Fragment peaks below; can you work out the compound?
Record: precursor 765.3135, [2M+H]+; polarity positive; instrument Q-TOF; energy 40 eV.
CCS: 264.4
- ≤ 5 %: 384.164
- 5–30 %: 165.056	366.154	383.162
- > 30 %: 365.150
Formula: C21H22N2O5
Smiles: COc1ccc(CNC(=O)C2CCN(c3ccc(C)cc3)C2=O)cc1C(=O)O
